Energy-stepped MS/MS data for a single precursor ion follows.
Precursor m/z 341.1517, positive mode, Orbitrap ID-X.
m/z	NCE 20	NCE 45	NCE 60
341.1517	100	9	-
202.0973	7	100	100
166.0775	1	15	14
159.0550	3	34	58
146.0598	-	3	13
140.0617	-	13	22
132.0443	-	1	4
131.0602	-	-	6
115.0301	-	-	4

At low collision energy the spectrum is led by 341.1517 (C17H18FN6O+); at high energy, 202.0973 (C11H12N3O+) takes over.
Precursor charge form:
[M+H]+
Assigned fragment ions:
202.0973 C11H12N3O+; 166.0775 C8H9FN3+; 159.0550 C9H7N2O+; 140.0617 C6H7FN3+
What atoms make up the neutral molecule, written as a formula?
C17H17FN6O
Canonical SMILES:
Cn1c(N2CCN(c3ncc(F)cn3)CC2)nc2ccccc2c1=O
